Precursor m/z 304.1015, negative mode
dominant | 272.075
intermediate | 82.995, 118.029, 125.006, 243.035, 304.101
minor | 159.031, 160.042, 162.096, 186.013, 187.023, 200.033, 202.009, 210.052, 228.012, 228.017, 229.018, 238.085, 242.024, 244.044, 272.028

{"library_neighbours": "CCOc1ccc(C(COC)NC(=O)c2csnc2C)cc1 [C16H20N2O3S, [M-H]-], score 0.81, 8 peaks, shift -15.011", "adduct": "[M-H]-", "candidate_formulas": "C8H21ClFN5O2S (-0.2 ppm), C16H19NO3S (+0.7 ppm), C11H22F3NOS2 (-2.3 ppm), C10H21F2NO5S (-6.8 ppm), C16H16FNO4 (+8.0 ppm); 38 CHNOPSFCl formulas within 10 ppm", "formula": "C16H19NO3S", "rdbe": "8", "smiles": "CCOc1ccc(C(COC)NC(=O)c2ccsc2)cc1", "instrument": "Bruker timsTOF Pro 2", "collision_energy": "20/40/60 eV combined", "ccs": "180.2"}
